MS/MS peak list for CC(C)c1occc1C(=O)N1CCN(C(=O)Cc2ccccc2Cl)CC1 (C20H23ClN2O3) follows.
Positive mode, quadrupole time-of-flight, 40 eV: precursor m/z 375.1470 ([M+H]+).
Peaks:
{"peaks": {"79.0552": [4, "C6H7+"], "81.0709": [6, "C6H9+"], "91.0546": [2, "C7H7+"], "109.0654": [4, "C7H9O+"], "125.0159": [16, "C7H6Cl+"], "137.0606": [100, "C8H9O2+"]}}
